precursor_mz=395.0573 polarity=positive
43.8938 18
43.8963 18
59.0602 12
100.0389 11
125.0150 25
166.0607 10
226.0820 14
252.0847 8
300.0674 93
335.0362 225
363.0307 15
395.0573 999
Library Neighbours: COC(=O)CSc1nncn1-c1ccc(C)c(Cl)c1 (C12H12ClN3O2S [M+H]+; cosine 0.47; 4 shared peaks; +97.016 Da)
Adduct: [M+H]+
Neutral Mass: 394.0503
Formula: C16H15ClN4O4S
Diagnostic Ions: 125.0150 = chlorobenzyl
Smiles: COC(=O)Cn1c(Sc2cccc(Cl)c2)nc2c(=O)n(C)c(=O)n(C)c21
Instrument: Orbitrap ID-X
Collision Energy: NCE 20%
